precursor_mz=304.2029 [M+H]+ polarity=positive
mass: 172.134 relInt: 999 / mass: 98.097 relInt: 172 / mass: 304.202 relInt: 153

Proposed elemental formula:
C17H25N3O2
Count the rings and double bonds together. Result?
7
Output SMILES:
COCC(O)CN1CCC(n2c(C)nc3ccccc32)CC1
Which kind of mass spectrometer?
Bruker timsTOF Pro 2
Collision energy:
20 eV
CCS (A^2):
179.5
